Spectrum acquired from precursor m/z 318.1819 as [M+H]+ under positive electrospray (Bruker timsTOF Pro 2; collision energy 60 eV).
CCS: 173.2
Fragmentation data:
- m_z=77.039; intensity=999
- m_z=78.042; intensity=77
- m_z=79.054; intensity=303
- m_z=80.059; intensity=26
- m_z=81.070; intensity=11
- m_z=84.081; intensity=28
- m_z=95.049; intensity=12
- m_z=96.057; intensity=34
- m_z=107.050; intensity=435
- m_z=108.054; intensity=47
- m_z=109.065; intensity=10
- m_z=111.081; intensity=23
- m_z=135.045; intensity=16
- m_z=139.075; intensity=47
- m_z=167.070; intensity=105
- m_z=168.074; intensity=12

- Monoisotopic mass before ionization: 317.1739
- Looking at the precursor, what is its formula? C17H24N3O3+
- Key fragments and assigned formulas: 107.050 C7H7O+; 79.054 C6H7+; 77.039 C6H5+
- Give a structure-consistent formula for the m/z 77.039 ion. C6H5+
- To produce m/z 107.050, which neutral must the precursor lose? C10H17N3O2
- Can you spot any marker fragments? 84.081 = tetrahydropyridinium (piperidine type)
- Which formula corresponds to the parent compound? C17H23N3O3
- What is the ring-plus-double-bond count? 8
- Functional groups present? ester; methoxy; tertiary amine; piperidine; furan; pyrazole
- Annotation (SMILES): COC(=O)c1oc(C(C)N2CCC(n3cccn3)CC2)cc1C
